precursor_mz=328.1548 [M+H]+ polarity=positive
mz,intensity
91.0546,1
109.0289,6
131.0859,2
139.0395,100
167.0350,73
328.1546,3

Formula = C19H21NO4
Fragments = 167.0350 C8H7O4+, 139.0395 C7H7O3+, 109.0289 C6H5O2+
Groups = amide, benzene ring
Smiles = CN(CC1CCc2ccccc21)C(=O)COc1c(C)occc1=O
Instrument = Bruker timsTOF Pro 2
Collision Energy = 20/40/60 eV combined
Ccs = 168.2
